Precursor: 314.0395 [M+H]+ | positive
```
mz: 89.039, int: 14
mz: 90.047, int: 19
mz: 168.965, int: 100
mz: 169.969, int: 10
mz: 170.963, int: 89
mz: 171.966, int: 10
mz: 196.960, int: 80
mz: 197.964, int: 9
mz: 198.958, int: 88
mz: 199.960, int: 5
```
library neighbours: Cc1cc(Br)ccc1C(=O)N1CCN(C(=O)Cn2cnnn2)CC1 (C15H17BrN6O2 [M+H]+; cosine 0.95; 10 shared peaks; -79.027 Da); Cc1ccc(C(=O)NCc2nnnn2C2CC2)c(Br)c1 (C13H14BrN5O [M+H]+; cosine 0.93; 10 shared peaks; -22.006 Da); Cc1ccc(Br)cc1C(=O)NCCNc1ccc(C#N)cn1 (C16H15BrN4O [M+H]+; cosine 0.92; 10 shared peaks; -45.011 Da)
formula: C13H16BrNO3
precursor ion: C13H17BrNO3+
fragments: 196.960 C8H6BrO+, 168.965 C7H6Br+, 90.047 C7H6+
groups: carboxylic acid, amide, benzene ring, aryl bromide
smiles: CCCN(CC(=O)O)C(=O)c1cc(C)cc(Br)c1
instrument: Bruker timsTOF Pro 2
collision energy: 40 eV
ccs: 163.6
